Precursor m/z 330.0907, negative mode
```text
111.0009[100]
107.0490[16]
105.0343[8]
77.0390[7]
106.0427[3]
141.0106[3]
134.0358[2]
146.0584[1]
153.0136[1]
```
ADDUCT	[M-H]-
FORMULA	C18H18ClNO3
PRECURSOR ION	C18H17ClNO3-
FRAGMENTS	111.0009 C6H4Cl-; 107.0490 C7H7O-; 105.0343 C7H5O-; 77.0390 C6H5-
SMILES	O=C(Cc1ccc(O)cc1)N1CCOC(c2ccc(Cl)cc2)C1
NAME	1-[2-(4-chlorophenyl)morpholin-4-yl]-2-(4-hydroxyphenyl)ethan-1-one
INSTRUMENT	Bruker timsTOF Pro 2
COLLISION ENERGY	60 eV
CCS	177.4
